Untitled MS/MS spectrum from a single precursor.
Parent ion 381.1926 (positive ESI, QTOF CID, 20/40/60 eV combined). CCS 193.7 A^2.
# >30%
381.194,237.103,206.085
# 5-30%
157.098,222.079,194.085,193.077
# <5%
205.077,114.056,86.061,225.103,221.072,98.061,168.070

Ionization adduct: [M+H]+. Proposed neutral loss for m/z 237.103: C6H12N2O2. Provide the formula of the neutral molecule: C21H24N4O3. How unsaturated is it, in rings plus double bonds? 12. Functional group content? amide, methoxy, tertiary amine, benzene ring, morpholine, imidazole. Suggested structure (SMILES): CNC(=O)C1CN(Cc2nc3ccccc3n2-c2ccc(OC)cc2)CCO1.
